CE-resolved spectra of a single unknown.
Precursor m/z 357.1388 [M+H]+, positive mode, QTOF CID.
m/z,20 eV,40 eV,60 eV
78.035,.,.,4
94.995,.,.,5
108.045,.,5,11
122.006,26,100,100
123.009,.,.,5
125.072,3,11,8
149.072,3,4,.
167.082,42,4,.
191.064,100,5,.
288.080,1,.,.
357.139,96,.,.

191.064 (C10H11N2S+) dominates at low energy and 122.006 (C6H4NS+) at high energy.
Fragments	191.064 C10H11N2S+; 167.082 C8H11N2O2+; 125.072 C6H9N2O+; 122.006 C6H4NS+; 108.045 C6H6NO+
Formula	C18H20N4O2S
Smiles	CC(=O)NCc1cc(OC2CCN(Cc3cc(C#N)cs3)C2)ccn1
